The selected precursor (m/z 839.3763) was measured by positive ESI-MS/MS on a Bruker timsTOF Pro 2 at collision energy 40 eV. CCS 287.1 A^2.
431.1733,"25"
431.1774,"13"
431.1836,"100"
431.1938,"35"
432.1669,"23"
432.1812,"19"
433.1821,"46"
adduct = [2M+Na]+
neutral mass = 408.1928
formula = C20H29ClN4O3
rdbe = 8
